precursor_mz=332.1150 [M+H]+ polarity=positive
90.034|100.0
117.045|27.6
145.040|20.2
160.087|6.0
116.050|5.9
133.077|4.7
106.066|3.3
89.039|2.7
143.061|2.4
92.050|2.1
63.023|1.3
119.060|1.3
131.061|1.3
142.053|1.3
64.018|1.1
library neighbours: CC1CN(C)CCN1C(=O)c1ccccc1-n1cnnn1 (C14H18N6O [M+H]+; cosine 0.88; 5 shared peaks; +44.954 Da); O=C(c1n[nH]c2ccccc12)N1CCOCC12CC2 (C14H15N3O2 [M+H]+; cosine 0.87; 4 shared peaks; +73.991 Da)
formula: C18H13N5O2
precursor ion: C18H14N5O2+
fragments: 160.087 C9H10N3+, 145.040 C8H5N2O+, 117.045 C7H5N2+, 90.034 C6H4N+
smiles: O=C(Nc1cccc(-c2ccn[nH]2)c1)c1n[nH]c(=O)c2ccccc12
name: 4-oxo-N-[3-(1H-pyrazol-5-yl)phenyl]-3,4-dihydrophthalazine-1-carboxamide
instrument: Bruker timsTOF Pro 2
collision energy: 60 eV
ccs: 190.2
